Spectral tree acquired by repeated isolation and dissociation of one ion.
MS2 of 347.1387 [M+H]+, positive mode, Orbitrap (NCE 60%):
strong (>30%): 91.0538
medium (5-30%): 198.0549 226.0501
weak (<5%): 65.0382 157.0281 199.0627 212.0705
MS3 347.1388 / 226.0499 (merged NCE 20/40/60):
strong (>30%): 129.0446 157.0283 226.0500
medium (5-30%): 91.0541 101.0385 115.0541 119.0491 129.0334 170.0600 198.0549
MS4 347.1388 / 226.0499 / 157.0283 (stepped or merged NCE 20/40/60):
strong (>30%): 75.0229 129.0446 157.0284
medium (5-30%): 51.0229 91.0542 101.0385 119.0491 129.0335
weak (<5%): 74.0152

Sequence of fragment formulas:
C21H19N2O3+, minus C8H11N gives C13H8NO3+
formula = C21H18N2O3
smiles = n1(C)c(C(=O)N(C)Cc2ccccc2)cc2c(=O)oc3ccccc3c21
name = N-BENZYL-N,1-DIMETHYL-4-OXO-1H,4H-CHROMENO[4,3-B]PYRROLE-2-CARBOXAMIDE
